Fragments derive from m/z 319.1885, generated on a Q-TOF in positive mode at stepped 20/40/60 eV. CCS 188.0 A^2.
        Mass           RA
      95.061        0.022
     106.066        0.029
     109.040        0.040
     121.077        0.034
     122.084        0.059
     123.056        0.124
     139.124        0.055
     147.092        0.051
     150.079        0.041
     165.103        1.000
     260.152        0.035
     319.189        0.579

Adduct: [M+H]+
Neutral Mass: 318.1804
Precursor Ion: C15H23N6O2+
Fragments: 165.103 C9H13N2O+; 147.092 C9H11N2+; 139.124 C8H15N2+; 123.056 C6H7N2O+; 122.084 C7H10N2+
Formula: C15H22N6O2
Smiles: CNC(=O)Cn1cc(NC(=O)c2cn(C)nc2C(C)(C)C)cn1
